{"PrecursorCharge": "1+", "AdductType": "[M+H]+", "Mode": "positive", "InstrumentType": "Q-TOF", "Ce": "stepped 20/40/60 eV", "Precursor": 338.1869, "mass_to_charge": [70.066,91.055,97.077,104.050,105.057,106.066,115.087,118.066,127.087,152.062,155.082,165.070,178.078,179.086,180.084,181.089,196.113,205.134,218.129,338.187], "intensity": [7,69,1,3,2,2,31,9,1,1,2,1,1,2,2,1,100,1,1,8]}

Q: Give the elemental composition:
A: C20H23N3O2
Q: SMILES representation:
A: O=C(CN(Cc1ccccc1)c1ccccc1)NC1CCCNC1=O
